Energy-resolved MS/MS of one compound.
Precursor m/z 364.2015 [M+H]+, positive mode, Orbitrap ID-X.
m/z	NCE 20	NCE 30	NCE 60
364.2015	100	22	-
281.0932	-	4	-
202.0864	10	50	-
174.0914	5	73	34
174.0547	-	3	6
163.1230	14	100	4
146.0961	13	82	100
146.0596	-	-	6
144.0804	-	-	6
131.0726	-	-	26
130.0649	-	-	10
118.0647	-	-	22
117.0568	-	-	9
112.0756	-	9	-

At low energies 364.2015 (C22H26N3O2+) dominates the spectrum; 146.0961 (C10H12N+) does so at high energies.
MS2 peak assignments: 202.0864 C12H12NO2+; 174.0914 C11H12NO+; 163.1230 C10H15N2+; 146.0961 C10H12N+; 131.0726 C9H9N+; 130.0649 C9H8N+; 118.0647 C8H8N+. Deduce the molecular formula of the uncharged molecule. C22H25N3O2. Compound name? 2-(4-ethoxy-1H-indol-3-yl)-N-{[1-(pyridin-2-yl)cyclobutyl]methyl}acetamide. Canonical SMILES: CCOc1cccc2[nH]cc(CC(=O)NCC3(c4ccccn4)CCC3)c12.
